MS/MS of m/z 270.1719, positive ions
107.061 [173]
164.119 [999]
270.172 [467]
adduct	[M+H]+
neutral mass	269.1640
candidate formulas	C15H19N5 (+2.1 ppm), C9H21F2N5O2 (-6.3 ppm), C10H25FN3O2P (-8.2 ppm); 10 CHNOPSFCl formulas within 10 ppm
formula	C15H19N5
smiles	Cc1nc2c(c(NCc3ccc(N)nc3)n1)CCCC2
instrument	Bruker timsTOF Pro 2
collision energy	20 eV
ccs	170.1
